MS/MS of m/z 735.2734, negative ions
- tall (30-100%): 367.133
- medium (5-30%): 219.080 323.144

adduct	[2M-H]-
formula	C17H24N2O5S
precursor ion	C34H47N4O10S2-
smiles	Cc1cc(S(=O)(=O)N2CCC3OCCN(C)C3C2)cc(C(=O)O)c1C
name	2,3-dimethyl-5-({4-methyl-octahydro-2H-pyrido[4,3-b][1,4]oxazin-6-yl}sulfonyl)benzoic acid
instrument	Bruker timsTOF Pro 2
collision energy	40 eV
ccs	255.5
